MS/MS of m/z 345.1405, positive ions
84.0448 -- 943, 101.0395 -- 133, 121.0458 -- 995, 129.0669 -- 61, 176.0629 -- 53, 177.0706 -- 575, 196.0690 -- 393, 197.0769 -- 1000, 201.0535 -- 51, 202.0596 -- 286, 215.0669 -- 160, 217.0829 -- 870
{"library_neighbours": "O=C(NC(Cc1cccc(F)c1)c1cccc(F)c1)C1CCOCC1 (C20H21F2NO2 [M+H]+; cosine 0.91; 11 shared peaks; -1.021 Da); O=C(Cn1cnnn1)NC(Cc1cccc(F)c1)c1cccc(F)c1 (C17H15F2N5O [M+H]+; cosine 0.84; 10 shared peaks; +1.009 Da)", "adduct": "[M+H]+", "candidate_formulas": "C19H18F2N2O2 (-1.2 ppm), C15H27Cl2FO3 (+3.2 ppm), C11H26Cl2N6S (+4.5 ppm); 72 CHNOPSFCl formulas within 10 ppm", "formula": "C19H18F2N2O2", "precursor_ion": "C19H19F2N2O2+", "fragments": "217.0829 C14H11F2+, 215.0669 C14H9F2+, 177.0706 C11H10FO+, 176.0629 C11H9FO+, 129.0669 C5H9N2O2+, 84.0448 C4H6NO+", "smiles": "O=C1CCC(C(=O)NC(Cc2cccc(F)c2)c2cccc(F)c2)N1", "name": "(2R)-N-[1,2-bis(3-fluorophenyl)ethyl]-5-oxopyrrolidine-2-carboxamide", "instrument": "Bruker timsTOF Pro 2", "collision_energy": "40 eV", "ccs": "181.3"}
